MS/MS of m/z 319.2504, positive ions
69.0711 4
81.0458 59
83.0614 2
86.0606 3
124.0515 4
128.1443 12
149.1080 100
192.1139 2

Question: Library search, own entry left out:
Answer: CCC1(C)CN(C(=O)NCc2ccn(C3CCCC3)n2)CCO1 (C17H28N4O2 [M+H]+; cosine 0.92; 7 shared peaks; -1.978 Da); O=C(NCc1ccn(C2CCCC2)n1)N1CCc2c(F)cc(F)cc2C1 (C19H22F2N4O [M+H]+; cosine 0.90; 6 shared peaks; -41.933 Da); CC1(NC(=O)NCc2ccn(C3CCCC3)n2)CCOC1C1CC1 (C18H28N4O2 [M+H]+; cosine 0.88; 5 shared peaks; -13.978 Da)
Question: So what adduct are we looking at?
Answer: [M+H]+
Question: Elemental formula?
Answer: C18H30N4O
Question: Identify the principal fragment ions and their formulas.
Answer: 149.1080 C9H13N2+; 128.1443 C8H18N+; 81.0458 C4H5N2+
Question: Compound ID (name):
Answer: 3-(cyclobutylmethyl)-1-[(1-cyclopentyl-1H-pyrazol-3-yl)methyl]-3-(propan-2-yl)urea
Question: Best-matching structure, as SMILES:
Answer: CC(C)N(CC1CCC1)C(=O)NCc1ccn(C2CCCC2)n1
Question: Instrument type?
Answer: Bruker timsTOF Pro 2
Question: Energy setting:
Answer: 40 eV
Question: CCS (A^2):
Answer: 181.7
